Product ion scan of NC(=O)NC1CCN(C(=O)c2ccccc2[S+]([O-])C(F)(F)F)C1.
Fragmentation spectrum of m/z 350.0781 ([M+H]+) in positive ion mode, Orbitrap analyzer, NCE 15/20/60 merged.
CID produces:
68.049:4
69.057:8
96.003:4
151.993:100
220.988:76
238.077:2
281.083:4
307.073:7
333.052:14
350.078:4
